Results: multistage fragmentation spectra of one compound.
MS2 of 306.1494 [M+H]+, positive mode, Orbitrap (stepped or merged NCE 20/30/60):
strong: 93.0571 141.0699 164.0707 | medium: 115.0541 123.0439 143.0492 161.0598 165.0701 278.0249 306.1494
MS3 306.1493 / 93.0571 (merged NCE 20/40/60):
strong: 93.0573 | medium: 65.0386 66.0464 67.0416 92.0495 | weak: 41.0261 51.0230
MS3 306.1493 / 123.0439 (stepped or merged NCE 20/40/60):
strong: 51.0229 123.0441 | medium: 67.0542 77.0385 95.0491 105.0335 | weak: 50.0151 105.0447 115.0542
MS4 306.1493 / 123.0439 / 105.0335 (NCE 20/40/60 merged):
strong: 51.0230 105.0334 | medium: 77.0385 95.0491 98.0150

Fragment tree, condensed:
C20H20NO2+, minus C14H13O2 gives C6H7N+
C20H20NO2+, minus C13H13N gives C7H7O2+, minus H2O gives C7H5O+
Formula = C20H19NO2
Smiles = Oc1cc2c(cc1O)C(Cc1cccc3ccccc13)NCC2
